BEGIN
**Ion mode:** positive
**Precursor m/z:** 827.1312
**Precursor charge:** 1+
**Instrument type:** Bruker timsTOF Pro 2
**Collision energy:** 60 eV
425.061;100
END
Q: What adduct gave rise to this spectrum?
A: [2M+Na]+
Q: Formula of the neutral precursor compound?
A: C19H18N2O4S2
Q: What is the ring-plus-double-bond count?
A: 12
